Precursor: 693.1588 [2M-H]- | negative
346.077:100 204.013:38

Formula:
C14H18FNO6S
Deduced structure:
COc1ccc(S(=O)(=O)NCC2(C(=O)O)CCOCC2)cc1F
MS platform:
Bruker timsTOF Pro 2
CE:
40 eV
Collision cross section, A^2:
240.3
